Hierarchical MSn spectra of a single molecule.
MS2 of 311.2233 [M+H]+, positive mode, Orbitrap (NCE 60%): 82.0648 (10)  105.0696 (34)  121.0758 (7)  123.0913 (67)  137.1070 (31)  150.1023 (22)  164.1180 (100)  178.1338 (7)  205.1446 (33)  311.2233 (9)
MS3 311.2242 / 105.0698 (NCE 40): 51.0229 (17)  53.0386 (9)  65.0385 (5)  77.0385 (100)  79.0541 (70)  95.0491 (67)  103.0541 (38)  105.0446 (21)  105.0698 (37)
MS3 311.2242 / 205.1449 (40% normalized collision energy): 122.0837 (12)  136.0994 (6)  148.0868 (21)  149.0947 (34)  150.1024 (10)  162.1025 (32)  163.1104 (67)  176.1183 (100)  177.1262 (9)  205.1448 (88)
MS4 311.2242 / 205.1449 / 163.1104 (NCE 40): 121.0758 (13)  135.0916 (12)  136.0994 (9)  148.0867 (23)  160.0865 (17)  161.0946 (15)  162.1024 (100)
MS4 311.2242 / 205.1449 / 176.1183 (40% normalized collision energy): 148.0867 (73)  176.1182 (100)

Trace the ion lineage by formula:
C19H27N4+, minus C11H18N4 gives C8H9+
C19H27N4+, minus C8H10 gives C11H17N4+, minus C2H4N gives C9H13N3+
C19H27N4+, minus C8H10 gives C11H17N4+, minus CH3N gives C10H14N3+
Question: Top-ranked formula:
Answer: C19H26N4
Question: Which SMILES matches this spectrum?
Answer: Cc1nc(C)c(C)c(N2CCN(CCc3ccccc3)CC2)n1
